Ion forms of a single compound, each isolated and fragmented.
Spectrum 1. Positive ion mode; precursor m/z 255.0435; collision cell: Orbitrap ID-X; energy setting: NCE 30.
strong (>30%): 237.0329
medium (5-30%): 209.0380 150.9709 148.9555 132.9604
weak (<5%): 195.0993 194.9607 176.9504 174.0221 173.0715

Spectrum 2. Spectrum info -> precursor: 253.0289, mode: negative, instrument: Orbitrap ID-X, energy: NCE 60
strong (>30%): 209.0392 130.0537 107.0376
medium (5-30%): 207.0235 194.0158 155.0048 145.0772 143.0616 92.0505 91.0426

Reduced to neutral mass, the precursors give 254.0362 from 255.0435 as [M+H]+; 254.0362 from 253.0289 as [M-H]-.
What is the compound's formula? C10H10N2O4S. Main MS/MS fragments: from the [M-H]- precursor, 209.0392 C9H9N2O2S-, 194.0158 C8H6N2O2S-, 155.0048 C6H5NO2S-, 145.0772 C9H9N2-, 130.0537 C8H6N2-. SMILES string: O=C(O)CCC1=NS(=O)(=O)c2ccccc2N1.
